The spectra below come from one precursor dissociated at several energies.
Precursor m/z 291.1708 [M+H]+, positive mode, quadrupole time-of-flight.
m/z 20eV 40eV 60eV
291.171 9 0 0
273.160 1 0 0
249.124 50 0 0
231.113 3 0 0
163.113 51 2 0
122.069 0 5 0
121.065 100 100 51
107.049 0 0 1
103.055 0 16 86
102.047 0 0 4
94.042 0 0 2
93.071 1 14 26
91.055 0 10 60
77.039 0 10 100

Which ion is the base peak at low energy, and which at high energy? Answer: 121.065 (C8H9O+) and 77.039 (C6H5+), respectively.
Fragments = 249.124 C13H17N2O3+, 163.113 C11H15O+, 121.065 C8H9O+, 103.055 C8H7+, 93.071 C7H9+, 91.055 C7H7+, 77.039 C6H5+
Formula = C16H22N2O3
Smiles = C1CNC(=O)C1C(=O)NCCc1ccc(OC(C)C)cc1
Name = 2-oxo-N-{2-[4-(propan-2-yloxy)phenyl]ethyl}pyrrolidine-3-carboxamide
